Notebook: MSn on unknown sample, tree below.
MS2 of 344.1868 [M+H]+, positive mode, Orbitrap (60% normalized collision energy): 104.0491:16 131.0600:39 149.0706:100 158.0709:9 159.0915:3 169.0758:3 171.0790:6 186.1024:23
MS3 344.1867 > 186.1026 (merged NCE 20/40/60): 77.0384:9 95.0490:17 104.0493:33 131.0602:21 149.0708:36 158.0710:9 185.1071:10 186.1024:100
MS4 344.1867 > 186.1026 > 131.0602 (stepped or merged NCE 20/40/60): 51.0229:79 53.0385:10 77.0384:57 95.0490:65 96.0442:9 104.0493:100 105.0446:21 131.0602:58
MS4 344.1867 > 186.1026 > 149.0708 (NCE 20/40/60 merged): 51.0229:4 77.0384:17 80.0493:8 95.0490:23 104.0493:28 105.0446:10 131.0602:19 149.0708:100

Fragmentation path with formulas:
C21H22N5+ -(C10H10N2)-> C11H12N3+ -(C3H5N)-> C8H7N2+
Question: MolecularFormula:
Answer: C21H21N5
Question: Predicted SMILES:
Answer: Cc1cc(C)c(C#N)c(N2CC(n3c(C4CC4)nc4ccccc43)C2)n1
